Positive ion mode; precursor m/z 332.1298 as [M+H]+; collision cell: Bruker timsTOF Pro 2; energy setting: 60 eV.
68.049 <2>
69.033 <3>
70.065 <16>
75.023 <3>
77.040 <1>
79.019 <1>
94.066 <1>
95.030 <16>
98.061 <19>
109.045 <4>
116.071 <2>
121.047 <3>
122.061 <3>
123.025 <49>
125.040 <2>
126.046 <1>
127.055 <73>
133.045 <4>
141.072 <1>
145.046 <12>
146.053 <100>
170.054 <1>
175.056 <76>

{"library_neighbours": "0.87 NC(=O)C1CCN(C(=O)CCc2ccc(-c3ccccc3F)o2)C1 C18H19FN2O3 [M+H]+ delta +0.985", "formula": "C18H18FNO4", "fragments": "175.056 C11H8FO+; 146.053 C10H7F+; 98.061 C5H8NO+; 95.030 C6H4F+; 70.065 C4H8N+", "smiles": "O=C(O)C1CCN(C(=O)CCc2ccc(-c3ccccc3F)o2)C1"}
